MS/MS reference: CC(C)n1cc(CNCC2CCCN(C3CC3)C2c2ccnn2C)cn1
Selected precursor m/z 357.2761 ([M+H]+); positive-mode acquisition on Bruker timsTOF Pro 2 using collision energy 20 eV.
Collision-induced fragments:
strong (>30%): 206.1656 [C12H20N3+] 123.0925 [C7H11N2+]
medium (5-30%): 357.2770 [C20H33N6+] 328.2498 [C19H30N5+] 152.1190 [C8H14N3+] 81.0452 [C4H5N2+]
weak (<5%): 218.1661 [C13H20N3+] 149.1081 [C9H13N2+]
CCS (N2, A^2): 189.6
